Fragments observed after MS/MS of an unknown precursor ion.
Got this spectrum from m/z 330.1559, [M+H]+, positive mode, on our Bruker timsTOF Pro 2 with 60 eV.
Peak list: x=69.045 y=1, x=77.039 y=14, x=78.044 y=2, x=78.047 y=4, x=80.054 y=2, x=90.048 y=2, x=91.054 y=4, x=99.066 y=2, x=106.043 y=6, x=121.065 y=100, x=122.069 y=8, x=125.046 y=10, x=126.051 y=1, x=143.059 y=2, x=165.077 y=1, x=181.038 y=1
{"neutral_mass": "329.1488", "precursor_ion": "C16H20N5O3+", "fragments": "125.046 C4H5N4O+, 121.065 C8H9O+, 106.043 C7H6O+, 78.047 C6H6+, 77.039 C6H5+", "diagnostic_ions": "121.065 = methoxybenzyl; 91.054 = benzyl/tropylium; 77.039 = phenyl", "formula": "C16H19N5O3", "rdbe": "10", "groups": "amide, lactam, methoxy, benzene ring", "smiles": "COc1ccc(CN2CC(C(=O)Nc3nncn3C)CC2=O)cc1", "name": "1-[(4-methoxyphenyl)methyl]-N-(4-methyl-4H-1,2,4-triazol-3-yl)-5-oxopyrrolidine-3-carboxamide"}
